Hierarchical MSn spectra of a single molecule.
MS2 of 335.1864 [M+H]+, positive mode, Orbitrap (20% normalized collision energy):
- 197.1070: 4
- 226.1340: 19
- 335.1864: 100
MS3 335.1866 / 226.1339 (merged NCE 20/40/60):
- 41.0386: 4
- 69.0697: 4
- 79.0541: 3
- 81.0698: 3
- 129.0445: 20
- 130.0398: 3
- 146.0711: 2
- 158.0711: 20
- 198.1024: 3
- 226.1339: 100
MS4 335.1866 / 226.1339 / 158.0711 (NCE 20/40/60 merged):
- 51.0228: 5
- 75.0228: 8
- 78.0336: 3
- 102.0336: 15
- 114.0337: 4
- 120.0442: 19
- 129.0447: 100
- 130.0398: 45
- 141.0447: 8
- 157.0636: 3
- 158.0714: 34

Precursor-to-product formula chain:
C20H23N4O+, minus C6H7NO gives C14H16N3+
Q: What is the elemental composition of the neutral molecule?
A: C20H22N4O
Q: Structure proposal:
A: Cn1ccc(CN2CCC(c3ccc4cccnc4n3)CC2)cc1=O
